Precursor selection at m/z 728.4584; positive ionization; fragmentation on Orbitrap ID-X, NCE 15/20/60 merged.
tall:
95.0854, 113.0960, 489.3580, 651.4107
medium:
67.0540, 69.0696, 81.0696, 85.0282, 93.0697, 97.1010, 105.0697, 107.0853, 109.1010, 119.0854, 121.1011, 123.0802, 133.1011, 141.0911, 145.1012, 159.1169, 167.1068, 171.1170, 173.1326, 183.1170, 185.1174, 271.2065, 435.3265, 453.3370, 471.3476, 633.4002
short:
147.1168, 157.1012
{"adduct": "[M+NH4]+", "formula": "C38H62O12", "diagnostic_ions": "69.0696 = prenyl cation", "groups": "ester, ketone, alcohol, glycoside, steroid-type tetracycle", "smiles": "CC(=O)OC1CC2(C)C3CC=C4C(CC(OC5OC(CO)C(O)C(O)C5O)C(O)C4(C)C)C3(C)CCC2(C)C1C(C)(O)C(=O)CCC(C)(C)O"}
